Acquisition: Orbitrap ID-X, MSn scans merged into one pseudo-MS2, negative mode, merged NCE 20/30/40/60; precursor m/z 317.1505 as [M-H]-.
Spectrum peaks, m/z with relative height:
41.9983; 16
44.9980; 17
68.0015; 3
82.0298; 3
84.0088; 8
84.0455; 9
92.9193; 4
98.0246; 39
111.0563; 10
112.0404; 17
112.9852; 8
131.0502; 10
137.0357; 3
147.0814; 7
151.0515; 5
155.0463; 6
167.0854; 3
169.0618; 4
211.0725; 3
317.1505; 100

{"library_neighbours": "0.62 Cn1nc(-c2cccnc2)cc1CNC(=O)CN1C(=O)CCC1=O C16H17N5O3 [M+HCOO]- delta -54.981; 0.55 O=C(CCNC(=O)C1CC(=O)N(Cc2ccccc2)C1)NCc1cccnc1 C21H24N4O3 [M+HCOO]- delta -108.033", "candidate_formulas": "C17H22N2O4 (-0.6 ppm), C8H24FN6O4P (-0.9 ppm), C10H19F5N6 (-4.3 ppm); 20 CHNOPSFCl formulas within 5 ppm", "formula": "C17H22N2O4", "fragments": "131.0502 C9H7O-, 112.0404 C5H6NO2-, 111.0563 C5H7N2O-, 98.0246 C4H4NO2-, 41.9983 CNO-", "smiles": "c1cccc(CCC(C)(O)CNC(=O)CN2C(=O)CCC2=O)c1"}
